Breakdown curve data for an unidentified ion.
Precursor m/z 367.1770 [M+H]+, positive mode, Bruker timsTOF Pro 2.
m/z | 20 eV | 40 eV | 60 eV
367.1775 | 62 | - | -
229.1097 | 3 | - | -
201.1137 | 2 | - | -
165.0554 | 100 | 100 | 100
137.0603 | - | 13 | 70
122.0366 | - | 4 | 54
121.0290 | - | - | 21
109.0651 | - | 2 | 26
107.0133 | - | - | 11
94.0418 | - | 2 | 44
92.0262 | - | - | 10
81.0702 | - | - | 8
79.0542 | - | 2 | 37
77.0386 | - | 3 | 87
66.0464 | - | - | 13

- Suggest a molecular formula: C20H22N4O3
- Annotation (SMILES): COc1ccc(C(=O)N2CCC(c3nnc4ccccn34)CC2)cc1OC
